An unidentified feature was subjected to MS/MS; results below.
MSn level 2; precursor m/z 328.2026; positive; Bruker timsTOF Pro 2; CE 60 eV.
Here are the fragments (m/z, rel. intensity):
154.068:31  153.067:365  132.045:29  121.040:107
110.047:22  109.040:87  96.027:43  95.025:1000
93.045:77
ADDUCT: [M+H]+
NEUTRAL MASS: 327.1947
FORMULA: C19H25N3O2
SMILES: COCCn1ccc(C(=O)N2c3ccccc3CCC2C(C)C)n1
